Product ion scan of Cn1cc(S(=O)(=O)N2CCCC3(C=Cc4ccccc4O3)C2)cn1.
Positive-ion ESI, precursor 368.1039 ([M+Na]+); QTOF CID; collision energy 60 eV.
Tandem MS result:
- High, 30-100%: 79.0550, 103.0548, 105.0708, 131.0853
- Mid, 5-30%: 68.0509, 91.0541, 95.0585, 117.0724, 151.0061, 165.1134, 165.1195, 172.0871
